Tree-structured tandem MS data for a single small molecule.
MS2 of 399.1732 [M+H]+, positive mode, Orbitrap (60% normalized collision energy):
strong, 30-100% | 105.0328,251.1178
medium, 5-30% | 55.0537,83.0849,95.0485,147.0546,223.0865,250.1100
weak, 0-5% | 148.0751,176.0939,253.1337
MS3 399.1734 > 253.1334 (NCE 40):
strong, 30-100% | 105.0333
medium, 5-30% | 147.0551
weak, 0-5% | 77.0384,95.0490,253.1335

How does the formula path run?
C22H27N2O3S+ -(C6H10O2S)-> C16H17N2O+
Formula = C22H26N2O3S
Smiles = O=C(c1ccccc1)N1CCCc2ccc(NS(=O)(=O)C3CCCCC3)cc21
